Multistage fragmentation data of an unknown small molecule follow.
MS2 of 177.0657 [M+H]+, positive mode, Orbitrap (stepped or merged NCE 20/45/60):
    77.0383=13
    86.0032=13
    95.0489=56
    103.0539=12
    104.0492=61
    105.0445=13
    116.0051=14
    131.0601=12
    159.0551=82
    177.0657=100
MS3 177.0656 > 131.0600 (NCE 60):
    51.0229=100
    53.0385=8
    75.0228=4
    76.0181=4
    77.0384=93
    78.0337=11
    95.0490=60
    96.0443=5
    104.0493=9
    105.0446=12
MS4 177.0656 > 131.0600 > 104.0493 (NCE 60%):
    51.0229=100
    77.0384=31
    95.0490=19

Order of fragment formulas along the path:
C9H9N2O2+ -(CH2O2)-> C8H7N2+ -(CHN)-> C7H6N+
1. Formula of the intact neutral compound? C9H8N2O2
2. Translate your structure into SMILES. Cc1ccc2[nH]nc(C(=O)O)c2c1
3. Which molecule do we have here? 5-methyl-1h-indazole-3-carboxylic acid
